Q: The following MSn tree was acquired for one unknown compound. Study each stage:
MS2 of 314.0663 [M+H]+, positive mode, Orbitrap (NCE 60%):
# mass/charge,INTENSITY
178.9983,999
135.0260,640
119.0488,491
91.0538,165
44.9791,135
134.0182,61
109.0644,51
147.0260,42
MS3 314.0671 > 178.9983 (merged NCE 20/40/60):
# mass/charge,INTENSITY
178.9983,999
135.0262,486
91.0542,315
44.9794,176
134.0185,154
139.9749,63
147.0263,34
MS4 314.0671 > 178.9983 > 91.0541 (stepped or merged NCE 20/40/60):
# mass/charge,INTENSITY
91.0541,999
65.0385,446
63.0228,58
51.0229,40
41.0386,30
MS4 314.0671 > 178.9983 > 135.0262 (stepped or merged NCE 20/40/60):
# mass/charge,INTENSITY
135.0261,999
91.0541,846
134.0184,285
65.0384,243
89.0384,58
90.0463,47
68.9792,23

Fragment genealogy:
C17H16NOS2+ -(C8H9NO)-> C9H7S2+ -(C2S2)-> C7H7+
C17H16NOS2+ -(C8H9NO)-> C9H7S2+ -(CS)-> C8H7S+
Chemical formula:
C17H15NOS2
Q: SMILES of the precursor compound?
Cc1ccccc1C(=O)NCc1cc(-c2ccsc2)cs1
